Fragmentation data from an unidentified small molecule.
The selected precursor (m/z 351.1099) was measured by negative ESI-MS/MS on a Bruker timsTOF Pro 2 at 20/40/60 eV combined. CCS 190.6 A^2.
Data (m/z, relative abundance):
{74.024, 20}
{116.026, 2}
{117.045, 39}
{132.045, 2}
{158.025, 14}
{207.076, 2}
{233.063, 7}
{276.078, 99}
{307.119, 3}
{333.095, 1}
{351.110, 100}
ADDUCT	[M-H]-
NEUTRAL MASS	352.1172
PRECURSOR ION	C18H15N4O4-
FRAGMENTS	276.078 C16H10N3O2-, 117.045 C7H5N2-, 74.024 C2H4NO2-
NEUTRAL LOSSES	C2H5NO2 (glycine) to 276.078
DIAGNOSTIC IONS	74.024 = glycinate
FORMULA	C18H16N4O4
RDBE	13
GROUPS	carboxylic acid; amide; benzene ring; pyrazole
SMILES	O=C(O)CNC(=O)Cc1ccc(NC(=O)c2n[nH]c3ccccc23)cc1
